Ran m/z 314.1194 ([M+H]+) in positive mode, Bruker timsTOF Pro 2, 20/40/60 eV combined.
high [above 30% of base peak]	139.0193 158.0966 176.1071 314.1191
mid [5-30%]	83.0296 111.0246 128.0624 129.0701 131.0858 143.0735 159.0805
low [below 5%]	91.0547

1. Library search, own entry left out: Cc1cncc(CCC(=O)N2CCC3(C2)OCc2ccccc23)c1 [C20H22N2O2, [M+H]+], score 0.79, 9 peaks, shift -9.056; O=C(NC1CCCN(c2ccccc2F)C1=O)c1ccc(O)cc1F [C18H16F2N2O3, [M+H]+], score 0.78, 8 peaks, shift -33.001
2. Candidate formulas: C11H16FN7OS (+0.1 ppm), C18H16FNO3 (+2.2 ppm), C16H18F3NS (+2.9 ppm), C10H20FN3O5S (+4.3 ppm); 42 CHNOPSFCl formulas within 10 ppm
3. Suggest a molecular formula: C18H16FNO3
4. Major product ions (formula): 176.1071 C11H14NO+, 158.0966 C11H12N+, 143.0735 C10H9N+, 139.0193 C7H4FO2+, 131.0858 C10H11+, 129.0701 C10H9+, 111.0246 C6H4FO+, 83.0296 C5H4F+
5. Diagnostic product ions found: 91.0547 = benzyl/tropylium
6. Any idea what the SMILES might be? C1CN(C(=O)c2ccc(F)cc2O)CC12OCc1ccccc12
